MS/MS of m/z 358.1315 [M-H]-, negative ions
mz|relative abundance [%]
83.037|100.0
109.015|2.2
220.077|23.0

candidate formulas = C14H22ClF4N3O (+0.1 ppm), C20H17N5O2 (+1.5 ppm), C12H27ClFN5S2 (+2.0 ppm), C20H25NOS2 (+2.8 ppm), C12H24ClF2N5OS (+8.2 ppm); 68 CHNOPSFCl formulas within 10 ppm
formula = C20H17N5O2
fragments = 220.077 C15H10NO-; 83.037 C2H3N4-
groups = amide, benzene ring
smiles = O=C(CCc1nc(-c2ccccc2)c(-c2ccccc2)o1)Nc1nnc[nH]1
instrument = Bruker timsTOF Pro 2
collision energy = 40 eV
ccs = 192.5
